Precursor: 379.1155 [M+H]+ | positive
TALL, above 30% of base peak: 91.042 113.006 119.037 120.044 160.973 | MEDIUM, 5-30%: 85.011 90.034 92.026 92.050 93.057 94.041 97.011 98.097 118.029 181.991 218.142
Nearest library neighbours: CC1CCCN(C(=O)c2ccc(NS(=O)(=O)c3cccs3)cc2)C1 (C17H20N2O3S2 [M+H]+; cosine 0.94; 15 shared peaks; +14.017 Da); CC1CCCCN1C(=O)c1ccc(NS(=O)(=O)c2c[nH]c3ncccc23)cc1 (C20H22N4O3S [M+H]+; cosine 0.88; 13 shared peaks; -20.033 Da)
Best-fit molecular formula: C18H22N2O3S2
What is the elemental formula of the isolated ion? C18H23N2O3S2+
Major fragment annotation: 218.142 C13H18N2O+, 181.991 C7H4NO3S+, 160.973 C5H5O2S2+, 120.044 C7H6NO+, 119.037 C7H5NO+, 98.097 C6H12N+, 92.050 C6H6N+, 91.042 C6H5N+
Proposed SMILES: c1cc(C(=O)N2CCC(C)CC2)ccc1NS(=O)(=O)c1ccc(C)s1
Identify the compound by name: 5-methyl-N-[4-(4-methylpiperidine-1-carbonyl)phenyl]thiophene-2-sulfonamide
Instrument: Bruker timsTOF Pro 2
Which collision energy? 60 eV
Collision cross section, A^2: 196.2
